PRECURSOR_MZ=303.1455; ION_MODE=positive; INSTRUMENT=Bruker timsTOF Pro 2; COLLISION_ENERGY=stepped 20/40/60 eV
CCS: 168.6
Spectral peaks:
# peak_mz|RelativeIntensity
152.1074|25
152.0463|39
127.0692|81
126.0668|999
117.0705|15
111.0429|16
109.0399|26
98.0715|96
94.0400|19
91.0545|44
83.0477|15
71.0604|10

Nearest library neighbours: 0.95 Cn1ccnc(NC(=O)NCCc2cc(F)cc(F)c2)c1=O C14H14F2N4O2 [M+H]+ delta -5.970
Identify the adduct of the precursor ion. [M+H]+
Mass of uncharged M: 302.1379
Possible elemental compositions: C15H18N4O3 (+1.1 ppm), C10H24FN2O5P (-8.2 ppm), C11H24ClFN2O4 (-8.7 ppm), C13H17F3N4O (+9.2 ppm); 33 CHNOPSFCl formulas within 10 ppm
Which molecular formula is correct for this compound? C15H18N4O3
Interpreted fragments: 152.0463 C6H6N3O2+; 126.0668 C5H8N3O+; 98.0715 C4H8N3+; 91.0545 C7H7+
Detected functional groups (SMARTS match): alcohol, urea, benzene ring
Resolved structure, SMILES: Cn1ccnc(NC(=O)NC(CO)Cc2ccccc2)c1=O
